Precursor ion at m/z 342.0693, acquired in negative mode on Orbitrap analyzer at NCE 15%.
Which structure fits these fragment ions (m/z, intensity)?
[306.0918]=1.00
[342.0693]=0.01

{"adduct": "[M+Cl]-", "formula": "C14H17N3O3S", "smiles": "CCc1nc(C)cn1S(=O)(=O)c1ccc(NC(C)=O)cc1"}
